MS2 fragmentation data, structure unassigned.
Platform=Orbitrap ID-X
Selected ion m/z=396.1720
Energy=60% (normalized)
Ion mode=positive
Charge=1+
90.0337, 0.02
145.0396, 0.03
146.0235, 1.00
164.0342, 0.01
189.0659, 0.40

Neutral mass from [M+H]+: 396.1720 - 1.0073 = 395.1647 Da.
Taking C22H22FN3O3 from the 50 candidates at 5 ppm (+0.5 ppm error, RDBE 13).
Reading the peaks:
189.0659 C10H9N2O2+, loss of C12H14FNO
146.0235 C8H4NO2+, loss of C14H19FN2O
145.0396 C8H5N2O+, loss of C14H18FNO2
Fragment-to-structure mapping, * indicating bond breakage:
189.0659 *CCn1c(=O)[nH]c2ccccc2c1=O
Molecule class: Organooxygen compounds / Carbonyl compounds
Answer: Ketanserin; C22H22FN3O3; O=C(c1ccc(F)cc1)C1CCN(CCn2c(=O)[nH]c3ccccc3c2=O)CC1
